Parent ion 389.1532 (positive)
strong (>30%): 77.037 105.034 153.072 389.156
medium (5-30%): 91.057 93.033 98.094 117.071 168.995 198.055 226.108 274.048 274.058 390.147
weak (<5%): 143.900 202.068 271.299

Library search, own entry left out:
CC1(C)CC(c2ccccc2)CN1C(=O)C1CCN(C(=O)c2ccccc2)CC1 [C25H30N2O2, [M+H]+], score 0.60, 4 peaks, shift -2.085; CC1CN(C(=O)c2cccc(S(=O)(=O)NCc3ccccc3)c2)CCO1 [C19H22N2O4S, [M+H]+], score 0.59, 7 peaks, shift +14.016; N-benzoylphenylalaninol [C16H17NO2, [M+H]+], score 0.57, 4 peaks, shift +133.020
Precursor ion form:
[M+H]+
Theoretical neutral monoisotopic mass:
388.1457
Formula:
C20H24N2O4S
Annotated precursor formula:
C20H25N2O4S+
Assigned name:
N-benzyl-3-(2,6-dimethylmorpholine-4-carbonyl)benzene-1-sulfonamide
Identify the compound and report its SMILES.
CC1CN(C(=O)c2cccc(S(=O)(=O)NCc3ccccc3)c2)CC(C)O1
Instrument:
Bruker timsTOF Pro 2
Collision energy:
20/40/60 eV combined
CCS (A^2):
275.8
